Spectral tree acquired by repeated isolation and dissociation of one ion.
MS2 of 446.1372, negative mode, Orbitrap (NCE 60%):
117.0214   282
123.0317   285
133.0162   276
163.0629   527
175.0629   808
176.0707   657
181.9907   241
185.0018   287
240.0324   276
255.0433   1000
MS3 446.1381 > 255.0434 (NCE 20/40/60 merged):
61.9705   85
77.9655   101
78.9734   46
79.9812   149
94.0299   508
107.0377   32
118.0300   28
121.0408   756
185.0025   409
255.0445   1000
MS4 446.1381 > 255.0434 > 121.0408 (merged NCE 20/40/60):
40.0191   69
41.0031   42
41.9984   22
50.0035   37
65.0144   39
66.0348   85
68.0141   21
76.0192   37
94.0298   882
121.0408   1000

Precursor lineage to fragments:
C21H24N3O6S- -(C11H13NO2)-> C10H11N2O4S-
1. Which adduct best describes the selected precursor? [M-H]-
2. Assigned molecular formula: C21H25N3O6S
3. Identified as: 1-[(2-ETHYL-3-OXO-3,4-DIHYDRO-2H-1,4-BENZOXAZIN-6-YL)SULFONYL]-N-[(FURAN-2-YL)METHYL]PIPERIDINE-4-CARBOXAMIDE
4. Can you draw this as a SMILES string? CCC1Oc2ccc(S(=O)(=O)N3CCC(C(=O)NCc4ccco4)CC3)cc2NC1=O
